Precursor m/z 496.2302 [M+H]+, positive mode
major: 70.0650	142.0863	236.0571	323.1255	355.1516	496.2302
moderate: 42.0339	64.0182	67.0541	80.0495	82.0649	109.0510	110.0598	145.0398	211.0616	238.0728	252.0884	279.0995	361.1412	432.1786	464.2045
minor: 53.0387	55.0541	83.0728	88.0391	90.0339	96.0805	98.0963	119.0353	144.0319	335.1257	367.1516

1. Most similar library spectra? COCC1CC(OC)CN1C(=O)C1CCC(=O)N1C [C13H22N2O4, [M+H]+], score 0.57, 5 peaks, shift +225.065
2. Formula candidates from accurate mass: C24H29N7O5 (-0.2 ppm), C24H34F5NO2S (-0.2 ppm), C23H39ClFNO5S (+1.6 ppm), C22H34N5O6P (-3.5 ppm), C20H37N3O9S (-4.3 ppm); 113 CHNOPSFCl formulas within 5 ppm
3. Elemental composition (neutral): C24H29N7O5
4. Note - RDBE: 14
5. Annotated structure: C1CC(n2ncc3c(N4CCOCC4)nc(-c4ccc(NC(=O)OC)cc4)nc32)CCN1C(=O)OC
6. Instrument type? Orbitrap ID-X, MSn scans merged into one pseudo-MS2
7. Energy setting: merged NCE 20/40/45/60
